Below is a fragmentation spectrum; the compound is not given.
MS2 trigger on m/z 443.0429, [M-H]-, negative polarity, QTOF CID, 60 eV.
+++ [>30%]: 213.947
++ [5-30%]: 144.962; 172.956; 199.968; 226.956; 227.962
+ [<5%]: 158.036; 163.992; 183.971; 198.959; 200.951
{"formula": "C19H14Cl2N6O3", "smiles": "N(C(=O)CN1C(=O)c2cc(Cl)c(Cl)cc2C1=O)c1cccc(-c2nnnn2CC)c1"}
